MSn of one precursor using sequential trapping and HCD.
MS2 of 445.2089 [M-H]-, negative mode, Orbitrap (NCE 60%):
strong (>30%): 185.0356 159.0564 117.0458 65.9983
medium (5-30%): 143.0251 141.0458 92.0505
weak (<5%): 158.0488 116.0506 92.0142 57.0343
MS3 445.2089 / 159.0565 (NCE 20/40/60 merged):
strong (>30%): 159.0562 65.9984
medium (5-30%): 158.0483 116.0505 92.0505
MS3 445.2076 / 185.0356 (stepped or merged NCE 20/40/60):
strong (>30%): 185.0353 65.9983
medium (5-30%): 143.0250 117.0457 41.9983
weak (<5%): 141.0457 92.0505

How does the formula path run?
C22H29N4O6-, minus C13H22N2O5 gives C9H7N2O-
C22H29N4O6-, minus C12H24N2O4 gives C10H5N2O2-
FORMULA	C22H30N4O6
CLASS	Benzene and substituted derivatives / Phenylcarbamic acid esters
SMILES	C(CCCCC(=O)NO)CNC(=O)c1cc(-c2ccc(NC(=O)OC(C)(C)C)cc2)on1
